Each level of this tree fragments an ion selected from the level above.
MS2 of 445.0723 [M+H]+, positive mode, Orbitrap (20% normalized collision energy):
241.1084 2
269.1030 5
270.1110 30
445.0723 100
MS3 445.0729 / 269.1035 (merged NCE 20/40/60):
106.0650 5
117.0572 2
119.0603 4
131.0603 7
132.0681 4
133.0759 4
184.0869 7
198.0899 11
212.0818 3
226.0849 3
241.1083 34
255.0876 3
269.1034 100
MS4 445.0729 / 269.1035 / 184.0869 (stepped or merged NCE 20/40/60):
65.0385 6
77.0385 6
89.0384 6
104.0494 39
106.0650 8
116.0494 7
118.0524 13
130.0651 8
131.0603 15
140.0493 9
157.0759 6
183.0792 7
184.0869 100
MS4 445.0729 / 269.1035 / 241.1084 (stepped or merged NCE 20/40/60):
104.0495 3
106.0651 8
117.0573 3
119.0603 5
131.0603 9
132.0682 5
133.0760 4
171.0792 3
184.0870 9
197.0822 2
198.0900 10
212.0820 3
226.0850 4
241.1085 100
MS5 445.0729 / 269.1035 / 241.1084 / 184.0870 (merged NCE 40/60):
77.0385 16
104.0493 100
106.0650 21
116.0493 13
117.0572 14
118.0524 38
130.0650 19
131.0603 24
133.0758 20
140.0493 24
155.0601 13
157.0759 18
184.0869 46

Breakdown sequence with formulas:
C20H18ClN4O4S+, minus C6H5ClO2S gives C14H13N4O2+, minus CO gives C13H13N4O+
Formula: C20H17ClN4O4S
Smiles: COc1ccc2nc(-c3ccc(OC)c(NS(=O)(=O)c4ccccc4Cl)c3)cn2n1
